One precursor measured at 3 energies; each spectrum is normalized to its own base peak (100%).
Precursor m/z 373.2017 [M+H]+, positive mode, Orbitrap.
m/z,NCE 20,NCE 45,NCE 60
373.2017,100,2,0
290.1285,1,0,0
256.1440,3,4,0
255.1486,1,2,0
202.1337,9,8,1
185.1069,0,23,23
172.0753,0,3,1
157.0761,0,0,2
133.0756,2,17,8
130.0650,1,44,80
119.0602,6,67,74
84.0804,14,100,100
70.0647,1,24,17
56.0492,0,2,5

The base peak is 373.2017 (C23H25N4O+) when the collision energy is low and 84.0804 (C5H10N+) when it is high.
{"fragments": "185.1069 C12H13N2+; 133.0756 C8H9N2+; 130.0650 C9H8N+; 119.0602 C7H7N2+; 84.0804 C5H10N+; 70.0647 C4H8N+", "formula": "C23H24N4O", "name": "1-[2-(1H-benzimidazol-2-yl)piperidin-1-yl]-3-(1H-indol-1-yl)propan-1-one", "smiles": "O=C(CCn1ccc2ccccc21)N1CCCCC1c1nc2ccccc2[nH]1"}
